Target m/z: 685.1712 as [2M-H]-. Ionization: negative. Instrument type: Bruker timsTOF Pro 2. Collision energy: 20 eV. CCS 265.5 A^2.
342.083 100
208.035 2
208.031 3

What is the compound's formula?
C16H14FN5OS
Annotate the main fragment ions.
342.083 C16H13FN5OS-
Compound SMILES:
O=C(NCc1ccccn1)Nc1nnc(Cc2ccc(F)cc2)s1
